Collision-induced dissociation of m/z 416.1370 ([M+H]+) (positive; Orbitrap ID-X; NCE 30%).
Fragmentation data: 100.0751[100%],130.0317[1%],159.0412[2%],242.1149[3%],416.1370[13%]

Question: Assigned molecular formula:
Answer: C21H22ClN3O4
Question: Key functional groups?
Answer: amide; tertiary amine; benzene ring; morpholine; aryl chloride
Question: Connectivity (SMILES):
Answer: CC(Oc1ccccc1Cl)C(=O)Nc1ccc2onc(CN3CCOCC3)c2c1
